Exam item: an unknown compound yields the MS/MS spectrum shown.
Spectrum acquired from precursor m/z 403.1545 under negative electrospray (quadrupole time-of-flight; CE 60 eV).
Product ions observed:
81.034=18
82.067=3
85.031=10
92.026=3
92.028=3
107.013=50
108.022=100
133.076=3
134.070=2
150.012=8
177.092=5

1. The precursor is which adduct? [M-H]-
2. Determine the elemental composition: C20H25ClN4O3
3. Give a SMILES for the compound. CC1(C)CN(C(=O)Nc2cnn(Cc3ccc(Cl)cc3)c2)CC2(CCOC2)O1
